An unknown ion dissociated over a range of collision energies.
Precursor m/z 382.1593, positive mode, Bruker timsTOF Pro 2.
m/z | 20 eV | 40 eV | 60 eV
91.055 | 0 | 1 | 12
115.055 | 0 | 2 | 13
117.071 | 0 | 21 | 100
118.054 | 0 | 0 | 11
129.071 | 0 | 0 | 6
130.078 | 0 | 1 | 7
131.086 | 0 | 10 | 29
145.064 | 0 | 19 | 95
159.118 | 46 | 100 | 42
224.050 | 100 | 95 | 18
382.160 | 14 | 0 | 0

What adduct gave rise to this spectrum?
[M+H]+
What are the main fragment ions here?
159.118 C12H15+, 131.086 C10H11+, 117.071 C9H9+, 115.055 C9H7+, 91.055 C7H7+
What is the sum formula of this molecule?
C21H23N3O2S
Enter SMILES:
CC(Nc1ncnc2ccc(S(C)(=O)=O)cc12)c1ccc2c(c1)CCCC2
What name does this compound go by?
6-methanesulfonyl-N-[1-(5,6,7,8-tetrahydronaphthalen-2-yl)ethyl]quinazolin-4-amine
